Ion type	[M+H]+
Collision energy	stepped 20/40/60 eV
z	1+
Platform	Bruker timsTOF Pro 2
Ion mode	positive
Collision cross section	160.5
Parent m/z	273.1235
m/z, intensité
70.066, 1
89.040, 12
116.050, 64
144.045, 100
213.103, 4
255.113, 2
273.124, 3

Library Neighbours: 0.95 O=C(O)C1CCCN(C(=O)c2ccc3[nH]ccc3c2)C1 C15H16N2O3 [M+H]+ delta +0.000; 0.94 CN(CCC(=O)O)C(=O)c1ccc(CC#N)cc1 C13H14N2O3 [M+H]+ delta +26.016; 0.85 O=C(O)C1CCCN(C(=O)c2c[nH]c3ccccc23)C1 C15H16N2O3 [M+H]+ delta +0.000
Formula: C15H16N2O3
Fragments: 213.103 C13H13N2O+; 144.045 C9H6NO+; 116.050 C8H6N+
Smiles: O=C(O)CC1CCCN1C(=O)c1cccc2cc[nH]c12
